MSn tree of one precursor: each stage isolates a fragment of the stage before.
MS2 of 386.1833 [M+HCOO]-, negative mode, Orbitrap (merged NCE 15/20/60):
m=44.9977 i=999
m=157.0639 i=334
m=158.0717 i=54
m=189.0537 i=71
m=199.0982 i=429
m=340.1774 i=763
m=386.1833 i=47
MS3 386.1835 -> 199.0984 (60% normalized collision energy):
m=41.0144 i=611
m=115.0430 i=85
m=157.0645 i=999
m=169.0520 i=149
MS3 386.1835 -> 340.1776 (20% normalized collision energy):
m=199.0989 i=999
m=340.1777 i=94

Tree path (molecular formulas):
C19H24N5O4- -(C8H13NO4)-> C11H11N4-
C19H24N5O4- -(CH2O2)-> C18H22N5O2-
FORMULA	C18H23N5O2
SMILES	C1CC(NC(=O)N2CCn3c(nnc3-c3ccccc3)C2)CCC1O
